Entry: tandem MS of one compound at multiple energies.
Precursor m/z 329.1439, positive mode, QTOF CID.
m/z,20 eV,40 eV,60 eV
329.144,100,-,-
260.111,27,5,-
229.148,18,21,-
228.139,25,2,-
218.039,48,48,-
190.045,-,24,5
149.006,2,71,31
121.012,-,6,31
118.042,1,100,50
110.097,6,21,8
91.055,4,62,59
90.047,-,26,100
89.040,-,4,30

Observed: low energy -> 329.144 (C17H21N4OS+) base peak; high energy -> 90.047 (C7H6+) base peak.
Adduct: [M+H]+
Fragments: 260.111 C15H18NOS+, 228.139 C15H18NO+, 218.039 C10H8N3OS+, 190.045 C9H8N3S+, 149.006 C8H5OS+, 121.012 C7H5S+, 110.097 C7H12N+, 91.055 C7H7+
Formula: C17H20N4OS
Smiles: O=C(c1ccc(CSc2nnc[nH]2)cc1)N1CCCC1C1CC1
Name: 3-({[4-(2-cyclopropylpyrrolidine-1-carbonyl)phenyl]methyl}sulfanyl)-4H-1,2,4-triazole
